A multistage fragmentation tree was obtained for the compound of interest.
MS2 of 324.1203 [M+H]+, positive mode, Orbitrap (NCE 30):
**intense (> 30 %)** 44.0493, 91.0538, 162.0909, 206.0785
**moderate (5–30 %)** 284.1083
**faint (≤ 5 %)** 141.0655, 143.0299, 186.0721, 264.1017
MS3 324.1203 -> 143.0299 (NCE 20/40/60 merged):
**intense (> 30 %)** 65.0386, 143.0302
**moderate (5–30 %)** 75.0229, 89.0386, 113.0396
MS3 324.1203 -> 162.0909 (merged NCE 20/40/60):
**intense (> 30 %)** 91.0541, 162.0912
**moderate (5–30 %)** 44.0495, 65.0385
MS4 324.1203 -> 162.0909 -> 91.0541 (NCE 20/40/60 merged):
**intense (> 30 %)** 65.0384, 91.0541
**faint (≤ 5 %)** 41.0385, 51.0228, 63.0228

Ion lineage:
C17H17F3NO2+ -(C10H12FNO)-> C7H5F2O+
C17H17F3NO2+ -(C7H5F3O)-> C10H12NO+ -(C3H5NO)-> C7H7+
Which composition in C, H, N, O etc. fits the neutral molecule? C17H16F3NO2
Give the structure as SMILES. O=C(Cc1ccccc1)NCCOc1cccc(C(F)(F)F)c1
